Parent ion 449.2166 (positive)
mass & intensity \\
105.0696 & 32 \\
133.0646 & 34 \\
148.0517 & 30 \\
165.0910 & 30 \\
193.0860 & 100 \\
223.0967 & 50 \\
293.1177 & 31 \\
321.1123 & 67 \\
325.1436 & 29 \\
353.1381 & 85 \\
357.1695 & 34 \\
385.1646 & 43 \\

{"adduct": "[M+H]+", "candidate_formulas": "C24H32O8 (-0.9 ppm), C13H34ClN8O5P (+3.3 ppm), C26H26F2N4O (+4.1 ppm), C19H36Cl2F2N2O3 (+5.0 ppm); 83 CHNOPSFCl formulas within 5 ppm", "formula": "C24H32O8", "fragments": "385.1646 C22H25O6+; 357.1695 C21H25O5+; 353.1381 C21H21O5+; 223.0967 C12H15O4+; 193.0860 C11H13O3+", "np_class": "Shikimates and Phenylpropanoids / Lignans", "smiles": "C=CCC12C=C(OC)C(=O)C(OC)(OC)C1C1C(C=CC)=CC2(OC)C(=O)C1(OC)OC", "name": "Isoasatone A", "instrument": "Orbitrap ID-X, MSn scans merged into one pseudo-MS2", "collision_energy": "merged NCE 15/20/40/60"}
